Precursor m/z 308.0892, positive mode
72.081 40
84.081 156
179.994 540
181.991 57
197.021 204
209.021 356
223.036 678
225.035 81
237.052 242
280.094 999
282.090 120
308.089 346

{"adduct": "[M+H]+", "formula": "C14H17N3OS2", "fragments": "280.094 C13H18N3S2+, 223.036 C10H11N2S2+, 179.994 C8H6NS2+", "smiles": "CC1C(=O)NCCCN1Cc1csc(-c2ccsc2)n1", "instrument": "Bruker timsTOF Pro 2", "collision_energy": "20 eV", "ccs": "165.2"}
